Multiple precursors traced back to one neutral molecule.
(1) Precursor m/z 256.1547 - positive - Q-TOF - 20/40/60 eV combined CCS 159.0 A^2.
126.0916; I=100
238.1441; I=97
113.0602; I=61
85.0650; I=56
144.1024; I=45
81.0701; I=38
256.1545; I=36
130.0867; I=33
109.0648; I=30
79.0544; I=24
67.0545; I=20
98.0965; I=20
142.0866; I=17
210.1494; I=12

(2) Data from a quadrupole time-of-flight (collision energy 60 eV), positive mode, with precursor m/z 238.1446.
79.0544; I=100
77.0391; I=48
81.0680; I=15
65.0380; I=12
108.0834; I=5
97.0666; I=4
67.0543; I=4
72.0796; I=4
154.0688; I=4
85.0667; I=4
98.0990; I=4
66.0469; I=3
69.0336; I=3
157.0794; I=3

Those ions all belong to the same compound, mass 255.1474 from 256.1547 as [M+H]+; 255.1479 from 238.1446 as [M+H-H2O]+.
Which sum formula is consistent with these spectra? C13H21NO4. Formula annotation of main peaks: from the [M+H-H2O]+ precursor, 108.0834 C7H10N+; 97.0666 C6H9O+; 79.0544 C6H7+; 77.0391 C6H5+; 65.0380 C5H5+. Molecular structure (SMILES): O=C(O)C(CNC(=O)C1CCCOC1)CC1CC1.
